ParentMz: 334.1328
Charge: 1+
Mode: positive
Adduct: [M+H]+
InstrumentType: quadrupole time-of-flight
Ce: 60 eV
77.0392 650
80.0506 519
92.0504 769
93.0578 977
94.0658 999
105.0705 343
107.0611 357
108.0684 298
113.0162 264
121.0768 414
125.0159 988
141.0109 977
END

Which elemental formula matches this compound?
C17H20ClN3O2
Can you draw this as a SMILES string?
CCOc1cc(Cl)ccc1CNC(=O)N(C)Cc1cccnc1
